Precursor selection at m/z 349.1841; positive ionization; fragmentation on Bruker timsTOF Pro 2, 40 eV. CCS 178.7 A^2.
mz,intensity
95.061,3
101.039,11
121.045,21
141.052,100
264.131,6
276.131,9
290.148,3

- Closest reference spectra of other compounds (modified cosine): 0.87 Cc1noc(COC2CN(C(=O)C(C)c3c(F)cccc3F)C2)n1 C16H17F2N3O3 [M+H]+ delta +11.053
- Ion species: [M+H]+
- Which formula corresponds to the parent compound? C18H22F2N4O
- Elemental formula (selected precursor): C18H23F2N4O+
- m/z 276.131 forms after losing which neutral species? C3H7NO
- Detected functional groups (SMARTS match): lactam; secondary amine; benzene ring; pyrazole; aryl fluoride
- Assigned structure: CN1C(=O)CCC(NCCc2ccc(F)cc2F)C1c1ccnn1C
